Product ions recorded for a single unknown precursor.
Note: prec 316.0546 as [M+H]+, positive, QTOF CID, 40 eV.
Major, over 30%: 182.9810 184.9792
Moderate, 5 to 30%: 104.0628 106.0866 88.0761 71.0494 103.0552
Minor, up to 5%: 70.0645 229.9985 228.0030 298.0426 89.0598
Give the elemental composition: C13H18BrNO3
Please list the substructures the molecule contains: amide, alcohol, benzene ring, aryl bromide
What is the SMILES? Cc1cc(Br)ccc1CC(=O)NC(C)(CO)CO
